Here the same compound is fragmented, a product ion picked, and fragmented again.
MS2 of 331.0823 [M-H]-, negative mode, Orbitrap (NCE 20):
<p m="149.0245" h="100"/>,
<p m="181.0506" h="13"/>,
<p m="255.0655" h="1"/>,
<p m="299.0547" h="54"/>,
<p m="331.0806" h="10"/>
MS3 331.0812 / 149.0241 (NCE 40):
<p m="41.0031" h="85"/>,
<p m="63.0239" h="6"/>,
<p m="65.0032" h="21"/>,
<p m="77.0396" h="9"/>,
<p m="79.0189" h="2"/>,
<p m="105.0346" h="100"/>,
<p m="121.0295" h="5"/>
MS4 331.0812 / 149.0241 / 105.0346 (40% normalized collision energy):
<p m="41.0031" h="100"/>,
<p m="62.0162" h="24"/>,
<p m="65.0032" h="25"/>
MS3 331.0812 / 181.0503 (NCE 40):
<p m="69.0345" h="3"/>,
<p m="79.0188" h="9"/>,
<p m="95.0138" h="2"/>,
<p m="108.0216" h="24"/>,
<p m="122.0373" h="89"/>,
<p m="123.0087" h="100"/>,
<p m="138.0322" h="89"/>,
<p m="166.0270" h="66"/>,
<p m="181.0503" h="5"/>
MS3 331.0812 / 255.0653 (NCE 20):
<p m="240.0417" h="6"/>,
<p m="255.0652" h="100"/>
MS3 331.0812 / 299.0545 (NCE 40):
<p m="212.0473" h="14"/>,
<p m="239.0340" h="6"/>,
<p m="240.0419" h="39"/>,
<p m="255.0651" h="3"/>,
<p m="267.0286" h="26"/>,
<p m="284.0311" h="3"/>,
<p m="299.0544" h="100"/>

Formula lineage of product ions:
C17H15O7-, minus C9H10O4 gives C8H5O3-, minus CO2 gives C7H5O-
C17H15O7-, minus C8H6O3 gives C9H9O4-
C17H15O7-, minus C2H4O3 gives C15H11O4-
C17H15O7-, minus CH4O gives C16H11O6-
{"formula": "C17H16O7", "class": "Benzophenones", "smiles": "COC(=O)c1cc(O)cc(OC)c1C(=O)c1c(O)cc(C)cc1O", "name": "Sulochrin"}
